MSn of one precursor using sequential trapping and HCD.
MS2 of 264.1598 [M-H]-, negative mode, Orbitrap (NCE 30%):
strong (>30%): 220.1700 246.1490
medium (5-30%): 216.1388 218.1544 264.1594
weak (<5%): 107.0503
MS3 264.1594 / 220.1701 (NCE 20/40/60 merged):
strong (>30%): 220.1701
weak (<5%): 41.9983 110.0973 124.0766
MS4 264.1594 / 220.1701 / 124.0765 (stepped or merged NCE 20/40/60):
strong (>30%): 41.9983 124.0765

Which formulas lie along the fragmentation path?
C15H22NO3-, minus CO2 gives C14H22NO-, minus C7H12 gives C7H10NO-
Formula: C15H23NO3
Smiles: CC1CCC(NC(=O)C2CC=CCC2C(=O)O)CC1
